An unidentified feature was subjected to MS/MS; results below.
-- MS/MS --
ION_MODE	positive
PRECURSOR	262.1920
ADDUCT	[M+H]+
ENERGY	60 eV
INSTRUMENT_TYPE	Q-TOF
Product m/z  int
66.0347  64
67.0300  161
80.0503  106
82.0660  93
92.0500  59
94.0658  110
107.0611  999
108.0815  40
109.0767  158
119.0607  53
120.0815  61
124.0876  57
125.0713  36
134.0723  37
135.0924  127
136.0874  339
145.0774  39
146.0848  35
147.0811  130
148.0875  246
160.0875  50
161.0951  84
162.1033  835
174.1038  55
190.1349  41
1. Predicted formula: C15H23N3O
2. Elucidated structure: Cc1cc(C)nc(N2CCCC(OCC3CC3)C2)n1
